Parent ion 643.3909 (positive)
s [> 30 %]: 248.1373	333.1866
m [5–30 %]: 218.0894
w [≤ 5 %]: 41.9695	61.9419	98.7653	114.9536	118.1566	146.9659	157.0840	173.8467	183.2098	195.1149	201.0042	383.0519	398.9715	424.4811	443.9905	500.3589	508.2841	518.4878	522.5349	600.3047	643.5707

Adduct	[2M+Na]+
Formula	C15H26N4O3
Fragments	248.1373 C11H19N3NaO2+, 218.0894 C9H13N3NaO2+
Smiles	CN(C)CC(=O)NC(c1nc(C(C)C)no1)C1CCOCC1
Instrument	Bruker timsTOF Pro 2
Collision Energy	60 eV
Ccs	257.2
